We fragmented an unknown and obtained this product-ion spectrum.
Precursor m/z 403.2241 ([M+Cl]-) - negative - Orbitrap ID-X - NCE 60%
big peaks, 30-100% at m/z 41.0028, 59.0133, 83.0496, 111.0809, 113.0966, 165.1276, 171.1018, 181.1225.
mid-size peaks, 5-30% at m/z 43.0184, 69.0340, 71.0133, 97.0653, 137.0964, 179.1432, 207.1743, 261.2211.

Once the [M+Cl]- adduct is accounted for, M = 403.2241 - 34.9694 = 368.2547 Da.
Formula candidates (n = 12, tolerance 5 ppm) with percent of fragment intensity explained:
C14H33FN6O4 -0.1 ppm, 26%
C22H37FOS -0.6 ppm, 69%
C17H32N6O3 +3.0 ppm, 100%
C19H38F2O2S -3.7 ppm, 33%
C21H36O5 -4.3 ppm, 100%
Coverage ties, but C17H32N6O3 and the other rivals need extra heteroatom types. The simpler C21H36O5 is right (-4.3 ppm; RDBE 4).
Fragment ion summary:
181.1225 C11H17O2-, loss of C10H19ClO3
171.1018 C9H15O3-, loss of C12H21ClO2
165.1276 C11H17O-, loss of C10H19ClO4
113.0966 C7H13O-, loss of C14H23ClO4
111.0809 C7H11O-, loss of C14H25ClO4
83.0496 C5H7O-, loss of C16H29ClO4
69.0340 C4H5O-, loss of C17H31ClO4
59.0133 C2H3O2-, loss of C19H33ClO3; acetate or sugar cross-ring ion
41.0028 C2HO-, loss of C19H35ClO4
The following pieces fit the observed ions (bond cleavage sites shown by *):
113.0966 *C(C)(O)CCCCC
83.0496 *C=CC(C)(O)C*
59.0133 *CC(=O)O
Name: Carboprost; Formula: C21H36O5; SMILES: CCCCCC(C)(O)C=CC1C(O)CC(O)C1CC=CCCCC(=O)O
